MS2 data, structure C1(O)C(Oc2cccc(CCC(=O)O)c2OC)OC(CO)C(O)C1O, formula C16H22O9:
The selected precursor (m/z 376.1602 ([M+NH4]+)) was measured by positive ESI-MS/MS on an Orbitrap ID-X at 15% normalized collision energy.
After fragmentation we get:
145.050:3 165.055:2 179.071:100 197.081:94
